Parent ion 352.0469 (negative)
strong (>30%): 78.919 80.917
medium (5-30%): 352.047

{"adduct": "[M-H]-", "formula": "C15H17BrFN3O", "fragments": "78.919 Br-", "diagnostic_ions": "78.919 = bromide", "rdbe": "8", "smiles": "COC1CC(c2ncc[nH]2)N(Cc2ccc(F)cc2Br)C1", "instrument": "Bruker timsTOF Pro 2", "collision_energy": "20 eV", "ccs": "171.3"}
